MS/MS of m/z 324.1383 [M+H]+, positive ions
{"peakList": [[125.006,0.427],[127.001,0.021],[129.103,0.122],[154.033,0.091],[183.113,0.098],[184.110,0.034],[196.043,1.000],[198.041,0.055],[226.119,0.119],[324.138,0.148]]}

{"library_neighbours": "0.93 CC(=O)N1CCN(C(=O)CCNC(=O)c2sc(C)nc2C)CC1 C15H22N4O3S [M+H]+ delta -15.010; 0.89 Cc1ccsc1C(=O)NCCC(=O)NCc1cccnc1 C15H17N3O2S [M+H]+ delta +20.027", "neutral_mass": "323.1304", "formula": "C15H21N3O3S", "groups": "amide; piperazine; thiophene", "smiles": "CC(=O)N1CCN(C(=O)CCNC(=O)c2sccc2C)CC1", "instrument": "Bruker timsTOF Pro 2", "collision_energy": "20 eV", "ccs": "176.8"}
